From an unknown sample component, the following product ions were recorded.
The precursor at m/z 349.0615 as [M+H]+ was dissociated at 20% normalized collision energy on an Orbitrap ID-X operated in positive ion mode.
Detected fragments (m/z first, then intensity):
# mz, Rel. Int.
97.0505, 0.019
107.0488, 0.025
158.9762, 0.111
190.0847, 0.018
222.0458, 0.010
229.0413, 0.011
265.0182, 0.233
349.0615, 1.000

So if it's [M+H]+, the molecule itself is 349.0615 - 1.0073 = 348.0542 Da.
Q: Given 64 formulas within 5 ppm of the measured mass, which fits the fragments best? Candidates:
C15H14ClN4O2P -0.2 ppm, 100%
C11H13FN4O6S +0.7 ppm, 100%
C16H14Cl2N4O -0.7 ppm, 100%
C14H10ClFN6O2 +1.3 ppm, 100%
Equal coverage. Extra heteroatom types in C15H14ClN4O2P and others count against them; C16H14Cl2N4O stands (-0.7 ppm, RDBE 11).
Here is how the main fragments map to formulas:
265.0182 C14H11Cl2O+, loss of C2H4N4
158.9762 C7H5Cl2+, loss of C9H10N4O
Annotation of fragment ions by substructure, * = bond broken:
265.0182 *Cc1cccc(OCc2ccc(Cl)cc2Cl)c1
158.9762 *Cc1ccc(Cl)cc1Cl
Everything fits c1(OCc2ccc(Cl)cc2Cl)cccc(CNc2ncn[nH]2)c1, a C16H14Cl2N4O molecule.
